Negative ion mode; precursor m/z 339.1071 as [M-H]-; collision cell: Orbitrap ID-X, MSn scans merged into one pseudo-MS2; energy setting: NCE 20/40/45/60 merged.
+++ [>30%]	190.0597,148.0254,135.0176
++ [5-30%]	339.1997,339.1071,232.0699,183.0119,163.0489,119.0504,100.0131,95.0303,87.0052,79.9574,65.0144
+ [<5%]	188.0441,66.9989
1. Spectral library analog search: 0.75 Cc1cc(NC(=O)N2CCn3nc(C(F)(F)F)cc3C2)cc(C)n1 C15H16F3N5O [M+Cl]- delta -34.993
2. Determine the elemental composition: C15H15F3N4O2
3. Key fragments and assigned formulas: 232.0699 C9H9F3N3O-; 190.0597 C7H7F3N3-; 188.0441 C7H5F3N3-; 163.0489 C6H6F3N2-; 148.0254 C5H3F3N2-; 135.0176 C4H2F3N2-; 65.0144 C3HN2-
4. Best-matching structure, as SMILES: O=C(CCc1ccc(=O)[nH]c1)N1CCn2nc(C(F)(F)F)cc2C1
